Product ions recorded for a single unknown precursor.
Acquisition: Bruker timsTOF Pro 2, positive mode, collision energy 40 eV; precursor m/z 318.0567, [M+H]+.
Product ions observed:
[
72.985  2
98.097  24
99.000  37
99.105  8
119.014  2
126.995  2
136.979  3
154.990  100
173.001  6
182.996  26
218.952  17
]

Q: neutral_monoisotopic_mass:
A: 317.0489
Q: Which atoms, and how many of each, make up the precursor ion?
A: C13H17ClNO4S+
Q: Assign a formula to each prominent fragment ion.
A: 218.952 C7H4ClO4S+, 154.990 C7H4ClO2+, 99.105 C6H13N+, 98.097 C6H12N+
Q: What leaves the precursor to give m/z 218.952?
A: C6H13N
Q: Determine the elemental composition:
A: C13H16ClNO4S
Q: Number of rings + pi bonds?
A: 6
Q: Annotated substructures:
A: carboxylic acid, sulfonamide, benzene ring, pyrrolidine, aryl chloride
Q: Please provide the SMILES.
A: CC1(C)CCN(S(=O)(=O)c2ccc(C(=O)O)c(Cl)c2)C1
